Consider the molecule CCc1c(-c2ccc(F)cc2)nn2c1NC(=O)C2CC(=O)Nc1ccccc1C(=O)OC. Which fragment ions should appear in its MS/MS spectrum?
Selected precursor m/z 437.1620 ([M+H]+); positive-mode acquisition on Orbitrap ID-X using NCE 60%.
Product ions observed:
Product m/z | Relative | Ion
120.0439 | 5 | C7H6NO+
137.0706 | 5 | 
146.0232 | 5 | C8H4NO2+
172.0390 | 4 | C10H6NO2+
189.0820 | 9 | C11H10FN2+
200.0339 | 64 | C11H6NO3+
206.1086 | 10 | C11H13FN3+
215.0977 | 34 | C13H12FN2+
244.0878 | 6 | C13H11FN3O+
258.0687 | 10 | 
258.1035 | 100 | C14H13FN3O+
286.0990 | 4 | C15H13FN3O2+
